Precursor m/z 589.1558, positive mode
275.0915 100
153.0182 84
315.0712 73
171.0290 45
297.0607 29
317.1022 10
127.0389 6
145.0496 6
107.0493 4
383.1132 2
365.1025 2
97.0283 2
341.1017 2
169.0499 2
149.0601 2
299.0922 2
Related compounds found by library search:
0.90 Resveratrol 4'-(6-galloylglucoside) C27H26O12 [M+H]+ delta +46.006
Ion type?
[M+H]+
Proposed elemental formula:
C28H28O14
Annotated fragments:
317.1022 C17H17O6+, 315.0712 C13H15O9+, 297.0607 C13H13O8+, 275.0915 C15H15O5+, 171.0290 C7H7O5+, 153.0182 C7H5O4+, 145.0496 C6H9O4+, 127.0389 C6H7O3+
Detected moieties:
ester, ketone, phenol, alcohol, glycoside, benzene ring
Assigned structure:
C1(O)C(O)C(COC(=O)c2cc(O)c(O)c(O)c2)OC(Oc2cc(O)c(C(=O)CCc3ccc(O)cc3)c(O)c2)C1O
Instrument:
Orbitrap ID-X
Energy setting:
NCE 15
